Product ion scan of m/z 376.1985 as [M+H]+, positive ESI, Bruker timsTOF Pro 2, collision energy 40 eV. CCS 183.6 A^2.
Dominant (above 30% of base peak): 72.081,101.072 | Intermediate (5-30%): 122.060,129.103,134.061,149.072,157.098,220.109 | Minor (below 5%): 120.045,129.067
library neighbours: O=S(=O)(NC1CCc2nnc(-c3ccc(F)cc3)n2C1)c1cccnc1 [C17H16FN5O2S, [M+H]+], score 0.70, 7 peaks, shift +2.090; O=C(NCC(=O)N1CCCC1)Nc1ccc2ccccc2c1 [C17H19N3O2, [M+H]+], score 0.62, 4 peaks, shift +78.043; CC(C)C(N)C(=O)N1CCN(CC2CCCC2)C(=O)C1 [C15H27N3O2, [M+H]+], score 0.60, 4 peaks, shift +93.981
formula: C18H25N5O4
precursor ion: C18H26N5O4+
fragments: 220.109 C11H14N3O2+, 157.098 C7H13N2O2+, 149.072 C8H9N2O+, 129.103 C6H13N2O+, 129.067 C5H9N2O2+, 122.060 C7H8NO+, 101.072 C4H9N2O+, 72.081 C4H10N+
smiles: COc1ccccc1-c1noc(C(C)NC(=O)CNC(=O)C(N)C(C)C)n1
